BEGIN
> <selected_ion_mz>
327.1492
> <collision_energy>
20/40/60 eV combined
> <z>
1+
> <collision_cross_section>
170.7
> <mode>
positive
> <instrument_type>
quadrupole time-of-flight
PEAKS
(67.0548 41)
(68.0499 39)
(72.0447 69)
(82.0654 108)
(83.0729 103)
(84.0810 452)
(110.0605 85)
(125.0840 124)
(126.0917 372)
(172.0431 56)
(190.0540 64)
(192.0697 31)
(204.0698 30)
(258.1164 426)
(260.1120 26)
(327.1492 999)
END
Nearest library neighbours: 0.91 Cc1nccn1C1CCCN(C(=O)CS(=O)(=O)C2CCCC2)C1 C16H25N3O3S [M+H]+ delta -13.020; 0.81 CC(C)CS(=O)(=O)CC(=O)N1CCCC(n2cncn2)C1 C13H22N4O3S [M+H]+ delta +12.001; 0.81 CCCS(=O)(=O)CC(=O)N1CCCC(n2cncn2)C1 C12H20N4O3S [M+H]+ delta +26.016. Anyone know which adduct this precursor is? [M+H]+. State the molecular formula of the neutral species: C14H22N4O3S. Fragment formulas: 258.1164 C12H20NO3S+, 126.0917 C7H12NO+, 84.0810 C5H10N+, 83.0729 C5H9N+, 82.0654 C5H8N+. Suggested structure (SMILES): O=C(CS(=O)(=O)C1CCCC1)N1CCCC(n2cncn2)C1.
